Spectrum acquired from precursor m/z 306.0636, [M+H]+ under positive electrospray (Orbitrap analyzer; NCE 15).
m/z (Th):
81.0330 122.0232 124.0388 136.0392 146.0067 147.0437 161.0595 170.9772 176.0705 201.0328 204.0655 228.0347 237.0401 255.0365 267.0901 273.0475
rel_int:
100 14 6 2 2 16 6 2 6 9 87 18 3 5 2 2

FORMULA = C14H12ClN3O3
SMILES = c1ccoc1CNC(=O)c1ccc(Cn2cc(Cl)cn2)o1
